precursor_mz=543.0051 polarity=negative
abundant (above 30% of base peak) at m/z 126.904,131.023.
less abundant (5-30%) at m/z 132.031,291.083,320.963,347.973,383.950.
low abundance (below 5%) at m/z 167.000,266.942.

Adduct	[M-H]-
Formula	C18H18ClIN6O4
Fragments	132.031 C5H2N5-; 131.023 C4H5NO4-; 126.904 I-
Name	2-Cl-IB-Meca
Smiles	CNC(=O)C1OC(n2cnc3c(NCc4cccc(I)c4)nc(Cl)nc32)C(O)C1O
Instrument	Orbitrap ID-X
Collision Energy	NCE 45%
